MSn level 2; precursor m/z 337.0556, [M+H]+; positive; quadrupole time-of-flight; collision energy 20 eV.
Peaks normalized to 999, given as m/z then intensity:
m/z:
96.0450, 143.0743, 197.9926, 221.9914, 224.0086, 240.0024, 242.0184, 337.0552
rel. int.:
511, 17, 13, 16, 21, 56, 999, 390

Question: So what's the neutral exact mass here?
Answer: 336.0473
Question: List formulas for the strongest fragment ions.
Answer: 242.0184 C10H13BrNO+, 240.0024 C10H11BrNO+, 96.0450 C5H6NO+
Question: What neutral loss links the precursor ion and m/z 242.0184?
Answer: C5H5NO
Question: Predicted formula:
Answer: C15H17BrN2O2
Question: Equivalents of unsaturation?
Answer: 8
Question: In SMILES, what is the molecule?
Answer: c1cc(Br)cc(C2CN(Cc3cnoc3C)CCO2)c1
